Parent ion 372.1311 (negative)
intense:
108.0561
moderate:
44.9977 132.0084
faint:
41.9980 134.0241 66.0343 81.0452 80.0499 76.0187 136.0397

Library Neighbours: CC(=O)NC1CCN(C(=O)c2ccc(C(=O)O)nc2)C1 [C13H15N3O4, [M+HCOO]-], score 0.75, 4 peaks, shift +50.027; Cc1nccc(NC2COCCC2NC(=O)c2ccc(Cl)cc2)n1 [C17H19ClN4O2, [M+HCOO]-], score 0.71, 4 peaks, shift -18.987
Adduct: [M+HCOO]-
Neutral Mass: 327.1331
Formula: C16H17N5O3
Fragments: 132.0084 C7H2NO2-, 108.0561 C5H6N3-, 44.9977 CHO2-
Diagnostic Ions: 41.9980 = cyanate
Rdbe: 11
Smiles: O=C(Nc1ccc2c(c1)OCO2)N1CC(n2cc(C3CC3)nn2)C1
Instrument: Orbitrap ID-X
Collision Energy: NCE 60
